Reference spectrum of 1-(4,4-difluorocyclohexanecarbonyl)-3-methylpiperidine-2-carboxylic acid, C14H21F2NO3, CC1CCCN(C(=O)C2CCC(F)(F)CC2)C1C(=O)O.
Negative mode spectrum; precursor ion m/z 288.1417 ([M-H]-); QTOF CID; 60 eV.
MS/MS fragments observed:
77.040 15 C6H5-
79.056 4 C6H7-
82.031 3
92.051 12 C6H6N-
95.030 4
95.050 4 C6H7O-
96.081 5 C6H10N-
104.051 14 C7H6N-
105.034 14 C7H5O-
106.041 8 C7H6O-
107.050 51 C7H7O-
122.061 6 C7H8NO-
124.075 14 C7H10NO-
127.056 5
134.060 3 C8H8NO-
142.087 100 C7H12NO2-
160.074 7 C10H10NO-
164.109 3
176.145 4
202.121 4 C13H16NO-
